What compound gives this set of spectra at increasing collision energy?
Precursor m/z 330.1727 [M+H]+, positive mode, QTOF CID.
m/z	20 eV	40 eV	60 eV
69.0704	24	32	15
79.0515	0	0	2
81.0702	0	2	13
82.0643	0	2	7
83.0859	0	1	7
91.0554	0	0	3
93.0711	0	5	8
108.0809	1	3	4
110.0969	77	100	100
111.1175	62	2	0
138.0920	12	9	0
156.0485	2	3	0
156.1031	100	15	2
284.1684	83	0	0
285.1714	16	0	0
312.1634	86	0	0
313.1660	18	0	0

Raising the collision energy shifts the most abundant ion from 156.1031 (C8H14NO2+) to 110.0969 (C7H12N+).
1. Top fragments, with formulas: 312.1634 C16H26NO3S+; 284.1684 C15H26NO2S+; 156.1031 C8H14NO2+; 138.0920 C8H12NO+; 111.1175 C8H15+; 110.0969 C7H12N+; 81.0702 C6H9+; 69.0704 C5H9+
2. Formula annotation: C16H27NO4S
3. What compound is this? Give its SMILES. CC1(CS(=O)(=O)N2CCC3(C(=O)O)CCCC23)CCCCC1
